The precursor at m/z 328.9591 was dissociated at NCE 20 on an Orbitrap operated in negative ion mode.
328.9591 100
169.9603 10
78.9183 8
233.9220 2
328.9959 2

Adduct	[M-H]-
Neutral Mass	329.9674
Formula	C11H11BrN2O3S
Precursor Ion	C11H10BrN2O3S-
Groups	aniline nitrogen; sulfonamide; benzene ring; aryl bromide
Smiles	Cc1noc(C)c1S(=O)(=O)Nc1ccc(Br)cc1
Name	N-(4-Bromophenyl)-3,5-dimethyl-4-isoxazolesulfonamide
